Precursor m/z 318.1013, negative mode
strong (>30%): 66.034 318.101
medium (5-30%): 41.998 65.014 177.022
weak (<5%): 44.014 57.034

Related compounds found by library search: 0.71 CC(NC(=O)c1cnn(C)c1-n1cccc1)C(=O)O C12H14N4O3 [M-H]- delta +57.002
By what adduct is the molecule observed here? [M-H]-
Computed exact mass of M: 319.1088
Possible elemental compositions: C16H18ClN3O2 (-0.6 ppm), C12H16F3N5S (+2.3 ppm), C12H19FN3O4P (-3.6 ppm); 23 CHNOPSFCl formulas within 5 ppm
What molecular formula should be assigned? C16H18ClN3O2
Are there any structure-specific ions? 41.998 = cyanate
Please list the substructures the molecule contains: amide, benzene ring, pyrazole, aryl chloride
Propose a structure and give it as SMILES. CC1COCCN(C(=O)c2cc(-c3ccccc3Cl)n[nH]2)C1
Instrument: Orbitrap ID-X
Collision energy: stepped or merged NCE 20/45/60
